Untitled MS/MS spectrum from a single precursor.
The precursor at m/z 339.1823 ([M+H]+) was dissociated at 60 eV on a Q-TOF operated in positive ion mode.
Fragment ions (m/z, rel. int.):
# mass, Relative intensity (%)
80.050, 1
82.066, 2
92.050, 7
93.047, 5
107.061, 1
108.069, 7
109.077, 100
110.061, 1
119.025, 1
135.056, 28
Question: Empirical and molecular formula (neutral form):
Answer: C19H22N4O2
Question: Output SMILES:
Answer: Cc1cc(NC(=O)NCc2ccc(CN3CCCC3=O)cc2)ccn1
